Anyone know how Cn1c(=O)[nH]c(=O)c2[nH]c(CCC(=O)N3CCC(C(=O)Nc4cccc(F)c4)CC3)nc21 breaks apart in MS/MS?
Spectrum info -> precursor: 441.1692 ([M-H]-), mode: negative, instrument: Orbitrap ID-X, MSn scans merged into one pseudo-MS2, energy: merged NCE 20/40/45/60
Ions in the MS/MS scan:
+++ >30%:
110.041 [C6H5FN-] 148.052 191.058 [C8H7N4O2-] 219.052 [C9H7N4O3-] 221.110 [C12H14FN2O-] 261.136 304.141 [C14H18N5O3-]
++ 5-30%:
41.003 [C2HO-]
